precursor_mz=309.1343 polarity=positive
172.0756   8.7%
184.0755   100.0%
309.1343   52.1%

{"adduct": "[M+H]+", "neutral_mass": "308.1273", "formula": "C17H16N4O2", "precursor_ion": "C17H17N4O2+", "smiles": "c1cccc(Oc2ncccc2CNC(=O)c2ccnn2C)c1", "name": "1-METHYL-N-[(2-PHENOXYPYRIDIN-3-YL)METHYL]-1H-PYRAZOLE-5-CARBOXAMIDE", "instrument": "Orbitrap ID-X", "collision_energy": "NCE 20"}
